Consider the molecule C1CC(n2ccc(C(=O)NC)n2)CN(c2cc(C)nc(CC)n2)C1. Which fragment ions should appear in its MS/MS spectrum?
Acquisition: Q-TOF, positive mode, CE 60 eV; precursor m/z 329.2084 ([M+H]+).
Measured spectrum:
176.119; 100
150.103; 23
204.150; 19
121.076; 13
94.065; 11
80.049; 10
161.095; 5
149.107; 4
162.102; 4
108.081; 4
160.087; 2
95.024; 2
123.092; 2
78.034; 2
93.057; 2
